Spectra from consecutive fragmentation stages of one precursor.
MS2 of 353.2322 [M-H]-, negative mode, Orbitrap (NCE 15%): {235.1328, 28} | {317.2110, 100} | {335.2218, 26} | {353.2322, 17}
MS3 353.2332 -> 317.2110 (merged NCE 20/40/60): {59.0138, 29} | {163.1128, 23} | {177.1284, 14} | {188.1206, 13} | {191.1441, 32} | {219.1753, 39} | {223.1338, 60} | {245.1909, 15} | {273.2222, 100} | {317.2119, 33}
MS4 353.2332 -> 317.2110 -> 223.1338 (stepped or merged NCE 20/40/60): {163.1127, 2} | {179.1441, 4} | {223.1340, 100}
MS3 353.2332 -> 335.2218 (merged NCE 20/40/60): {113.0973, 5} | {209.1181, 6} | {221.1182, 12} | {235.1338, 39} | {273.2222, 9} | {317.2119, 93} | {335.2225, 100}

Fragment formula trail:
C20H33O5- -(H4O2)-> C20H29O3- -(C7H10)-> C13H19O3-
C20H33O5- -(H2O)-> C20H31O4-
{"formula": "C20H34O5", "smiles": "CCCCCC(O)C=CC1C(O)CC(=O)C1CCCCCCC(=O)O", "name": "alprostadil", "reported_from": "Larix sibirica, Homo sapiens"}
